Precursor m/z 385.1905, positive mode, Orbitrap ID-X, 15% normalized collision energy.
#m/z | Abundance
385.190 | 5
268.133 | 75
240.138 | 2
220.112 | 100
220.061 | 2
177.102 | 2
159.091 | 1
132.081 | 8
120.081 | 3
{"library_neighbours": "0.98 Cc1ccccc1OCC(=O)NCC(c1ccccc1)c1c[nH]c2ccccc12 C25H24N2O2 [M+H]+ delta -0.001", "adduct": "[M+H]+", "neutral_mass": "384.1838", "candidate_formulas": "C25H24N2O2 (-1.4 ppm), C12H29ClN8O2S (+2.5 ppm), C14H26F6N2O3 (-4.0 ppm); 43 CHNOPSFCl formulas within 5 ppm", "formula": "C25H24N2O2", "groups": "amide; benzene ring; indole", "smiles": "Cc1cccc(OCC(=O)NCC(c2ccccc2)c2c[nH]c3ccccc23)c1"}
